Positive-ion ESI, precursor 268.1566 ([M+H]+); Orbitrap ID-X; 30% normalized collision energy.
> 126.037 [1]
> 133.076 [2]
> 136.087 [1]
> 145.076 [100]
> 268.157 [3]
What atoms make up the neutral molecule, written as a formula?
C15H17N5
double_bond_equivalents:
10
Candidate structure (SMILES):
Cc1cc(C)nc(NCc2nc3ccccc3n2C)n1
